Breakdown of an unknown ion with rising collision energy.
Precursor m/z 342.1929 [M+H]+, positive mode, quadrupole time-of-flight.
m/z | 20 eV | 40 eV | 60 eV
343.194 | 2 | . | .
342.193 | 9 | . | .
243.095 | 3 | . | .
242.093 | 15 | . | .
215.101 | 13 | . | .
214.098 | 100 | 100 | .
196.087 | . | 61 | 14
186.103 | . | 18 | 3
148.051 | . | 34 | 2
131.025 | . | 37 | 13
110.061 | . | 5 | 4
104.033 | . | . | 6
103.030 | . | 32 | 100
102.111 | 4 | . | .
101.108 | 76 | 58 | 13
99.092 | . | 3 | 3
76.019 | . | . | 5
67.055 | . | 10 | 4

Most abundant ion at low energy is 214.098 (C12H12N3O+); at high energy it is 103.030 (C6H3N2+).
fragments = 242.093 C13H12N3O2+; 214.098 C12H12N3O+; 196.087 C12H10N3+; 186.103 C11H12N3+; 148.051 C7H6N3O+; 131.025 C7H3N2O+; 103.030 C6H3N2+; 101.108 C5H13N2+
formula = C18H23N5O2
smiles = CN1CCN(C(=O)C2(NC(=O)c3ccc(C#N)cn3)CCCC2)CC1
name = 5-cyano-N-[1-(4-methylpiperazine-1-carbonyl)cyclopentyl]pyridine-2-carboxamide
